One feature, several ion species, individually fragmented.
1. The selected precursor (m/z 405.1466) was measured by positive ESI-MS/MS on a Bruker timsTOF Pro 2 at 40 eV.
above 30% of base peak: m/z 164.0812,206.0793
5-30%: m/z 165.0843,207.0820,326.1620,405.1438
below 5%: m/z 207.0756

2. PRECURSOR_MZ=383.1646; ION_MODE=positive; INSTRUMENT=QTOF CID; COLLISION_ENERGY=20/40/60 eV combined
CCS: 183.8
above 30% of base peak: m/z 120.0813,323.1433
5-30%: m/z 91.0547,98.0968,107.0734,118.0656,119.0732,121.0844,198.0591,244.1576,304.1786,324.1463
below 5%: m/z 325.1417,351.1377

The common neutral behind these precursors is 382.1574 from 405.1466 as [M+Na]+, 382.1573 from 383.1646 as [M+H]+.
FORMULA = C18H26N2O5S
FRAGMENTS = from the [M+H]+ precursor, 323.1433 C16H23N2O3S+; 198.0591 C9H12NO2S+; 120.0813 C8H10N+; 119.0732 C8H9N+; 118.0656 C8H8N+
SMILES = COC(=O)C1(NC(=O)CN(c2ccccc2C)S(C)(=O)=O)CCCCC1
NAME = methyl 1-{2-[N-(2-methylphenyl)methanesulfonamido]acetamido}cyclohexane-1-carboxylate
